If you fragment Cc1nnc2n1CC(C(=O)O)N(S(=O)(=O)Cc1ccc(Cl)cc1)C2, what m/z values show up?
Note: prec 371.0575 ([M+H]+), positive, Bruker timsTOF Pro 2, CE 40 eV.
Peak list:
Product m/z | 84.056 | 89.039 | 96.056 | 97.064 | 110.072 | 111.080 | 123.067 | 125.016 | 137.083 | 182.080 | 201.054 | 307.096
Abund | 2 | 3 | 5 | 19 | 8 | 13 | 3 | 100 | 89 | 4 | 5 | 11
